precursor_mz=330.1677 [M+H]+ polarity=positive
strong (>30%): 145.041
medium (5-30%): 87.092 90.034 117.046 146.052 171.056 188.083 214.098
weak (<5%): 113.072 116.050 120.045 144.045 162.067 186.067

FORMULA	C15H19N7O2
FRAGMENTS	214.098 C12H12N3O+; 90.034 C6H4N+; 87.092 C4H11N2+
GROUPS	amide; urea; benzene ring; piperazine
SMILES	CCNC(=O)N1CCN(C(=O)c2ccccc2-n2cnnn2)CC1
INSTRUMENT	Bruker timsTOF Pro 2
COLLISION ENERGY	40 eV
CCS	168.2
